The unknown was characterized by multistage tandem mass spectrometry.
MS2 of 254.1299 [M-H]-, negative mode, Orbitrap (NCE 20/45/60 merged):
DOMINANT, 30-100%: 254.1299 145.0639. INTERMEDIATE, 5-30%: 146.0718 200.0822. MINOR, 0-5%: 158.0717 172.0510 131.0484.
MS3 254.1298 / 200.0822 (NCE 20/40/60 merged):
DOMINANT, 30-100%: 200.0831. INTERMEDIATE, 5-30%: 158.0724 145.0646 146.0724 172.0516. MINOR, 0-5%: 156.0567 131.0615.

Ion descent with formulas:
C15H16N3O-, minus C4H6 gives C11H10N3O-
{"formula": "C15H17N3O", "smiles": "C12CC(C(=O)Nc3ccc4nc(C)[nH]c4c3)CC1C2"}
